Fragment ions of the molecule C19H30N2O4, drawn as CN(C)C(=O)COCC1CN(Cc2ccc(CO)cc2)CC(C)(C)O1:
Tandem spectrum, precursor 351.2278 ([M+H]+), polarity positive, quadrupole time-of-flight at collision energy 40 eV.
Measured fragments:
121.066; 100
93.071; 54
91.055; 23
77.039; 19
126.093; 15
146.082; 15
104.072; 8
86.061; 7
84.081; 6
231.171; 4
179.118; 3
109.089; 3
79.055; 3
110.097; 3
230.159; 3
86.099; 2
Ion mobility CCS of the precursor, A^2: 188.8
